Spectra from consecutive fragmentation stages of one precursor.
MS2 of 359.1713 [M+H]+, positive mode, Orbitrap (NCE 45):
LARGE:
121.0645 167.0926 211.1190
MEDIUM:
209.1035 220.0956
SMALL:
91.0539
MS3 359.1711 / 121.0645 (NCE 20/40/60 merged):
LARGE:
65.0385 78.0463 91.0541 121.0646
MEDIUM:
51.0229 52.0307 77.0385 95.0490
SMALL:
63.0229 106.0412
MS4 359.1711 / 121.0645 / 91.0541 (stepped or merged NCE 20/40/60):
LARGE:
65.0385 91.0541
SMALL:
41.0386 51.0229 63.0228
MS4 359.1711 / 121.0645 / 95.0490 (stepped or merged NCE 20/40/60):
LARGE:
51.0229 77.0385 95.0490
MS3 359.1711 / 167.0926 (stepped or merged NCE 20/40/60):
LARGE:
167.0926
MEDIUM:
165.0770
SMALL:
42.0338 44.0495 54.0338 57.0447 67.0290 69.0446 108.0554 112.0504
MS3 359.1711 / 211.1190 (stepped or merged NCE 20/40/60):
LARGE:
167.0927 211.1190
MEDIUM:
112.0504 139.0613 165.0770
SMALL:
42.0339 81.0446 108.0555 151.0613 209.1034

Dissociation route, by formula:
C18H23N4O4+, minus C10H14N4O3 gives C8H9O+, minus CH2O gives C7H7+
C18H23N4O4+, minus C10H14N4O3 gives C8H9O+, minus C2H2 gives C6H7O+
C18H23N4O4+, minus C11H12O3 gives C7H11N4O+
C18H23N4O4+, minus C9H8O2 gives C9H15N4O2+
Q: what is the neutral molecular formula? C18H22N4O4
SMILES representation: COc1cccc(CC(=O)Nc2cnn(C)c(=O)c2N2CCOCC2)c1
